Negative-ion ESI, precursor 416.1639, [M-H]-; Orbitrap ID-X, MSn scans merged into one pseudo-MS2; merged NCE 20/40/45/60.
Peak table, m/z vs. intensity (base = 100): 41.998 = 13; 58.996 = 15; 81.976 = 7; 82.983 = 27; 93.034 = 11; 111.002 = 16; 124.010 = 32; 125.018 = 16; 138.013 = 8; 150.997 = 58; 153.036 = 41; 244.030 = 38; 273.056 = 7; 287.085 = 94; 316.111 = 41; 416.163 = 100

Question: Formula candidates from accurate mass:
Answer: C15H28N7O3PS (0.0 ppm), C16H27F4N3O3S (+0.6 ppm), C21H27N3O4S (-2.5 ppm), C15H32ClN3O6S (+2.7 ppm), C13H26ClF6N5O (-4.4 ppm); 68 CHNOPSFCl formulas within 5 ppm
Question: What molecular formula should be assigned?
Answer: C21H27N3O4S
Question: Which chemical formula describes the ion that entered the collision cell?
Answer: C21H26N3O4S-
Question: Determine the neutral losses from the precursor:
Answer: C5H8O2 (a Boc group, as isobutene + CO2) to 316.111
Question: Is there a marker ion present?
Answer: 41.998 = cyanate
Question: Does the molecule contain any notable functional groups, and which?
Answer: amide, carbamate, benzene ring, thiazole
Question: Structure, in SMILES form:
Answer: CC(C)Oc1ccc(C(=O)Nc2nc3c(s2)CN(C(=O)OC(C)(C)C)CC3)cc1
Question: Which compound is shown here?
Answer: autogramin-2
